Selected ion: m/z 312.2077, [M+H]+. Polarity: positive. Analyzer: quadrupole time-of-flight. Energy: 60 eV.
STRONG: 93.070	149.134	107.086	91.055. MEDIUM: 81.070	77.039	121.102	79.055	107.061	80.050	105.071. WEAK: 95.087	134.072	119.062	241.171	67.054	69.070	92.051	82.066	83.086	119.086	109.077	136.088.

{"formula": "C19H25N3O", "smiles": "CC12CC3CC(C1)CC(C(=O)N1CCc4ncncc4C1)(C3)C2", "name": "6-(3-methyladamantane-1-carbonyl)-5H,6H,7H,8H-pyrido[4,3-d]pyrimidine"}
